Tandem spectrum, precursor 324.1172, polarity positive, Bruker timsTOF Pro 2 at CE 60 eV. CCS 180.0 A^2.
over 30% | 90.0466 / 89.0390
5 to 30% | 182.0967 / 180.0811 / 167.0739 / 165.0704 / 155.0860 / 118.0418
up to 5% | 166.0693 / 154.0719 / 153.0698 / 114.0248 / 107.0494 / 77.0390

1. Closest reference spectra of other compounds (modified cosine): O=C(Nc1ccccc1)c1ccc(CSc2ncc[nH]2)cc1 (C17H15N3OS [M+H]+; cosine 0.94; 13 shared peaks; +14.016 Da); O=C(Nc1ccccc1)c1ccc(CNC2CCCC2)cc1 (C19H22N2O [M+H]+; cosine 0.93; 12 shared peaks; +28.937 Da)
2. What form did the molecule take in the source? [M+H]+
3. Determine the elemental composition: C18H17N3OS
4. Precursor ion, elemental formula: C18H18N3OS+
5. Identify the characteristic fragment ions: 77.0390 = phenyl
6. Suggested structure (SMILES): Cn1ccnc1SCc1ccc(C(=O)Nc2ccccc2)cc1
